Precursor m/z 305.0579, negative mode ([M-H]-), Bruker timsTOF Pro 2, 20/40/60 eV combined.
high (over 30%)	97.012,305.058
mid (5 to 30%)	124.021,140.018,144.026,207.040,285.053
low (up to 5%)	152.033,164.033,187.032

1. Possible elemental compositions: C12H13F3N2O2S (+0.6 ppm), C9H20ClO7P (+5.4 ppm), C12H19ClN2OS2 (+8.0 ppm), C10H7FN8O3 (+8.7 ppm); 74 CHNOPSFCl formulas within 10 ppm
2. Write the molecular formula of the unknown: C12H13F3N2O2S
3. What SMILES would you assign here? Cc1ccc(C(=O)NC2CC(=O)N(CC(F)(F)F)C2)s1
4. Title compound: 5-methyl-N-[5-oxo-1-(2,2,2-trifluoroethyl)pyrrolidin-3-yl]thiophene-2-carboxamide
